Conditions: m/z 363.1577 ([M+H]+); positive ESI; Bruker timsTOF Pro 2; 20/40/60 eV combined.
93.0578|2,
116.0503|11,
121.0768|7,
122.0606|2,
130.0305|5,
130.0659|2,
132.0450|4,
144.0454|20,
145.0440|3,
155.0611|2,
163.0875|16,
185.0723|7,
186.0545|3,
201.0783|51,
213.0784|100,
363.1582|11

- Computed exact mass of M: 362.1491
- Formula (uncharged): C19H18N6O2
- Proposed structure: CC(=O)Nc1ccc(NCc2nnc3n(C)c(=O)c4ccccc4n23)cc1
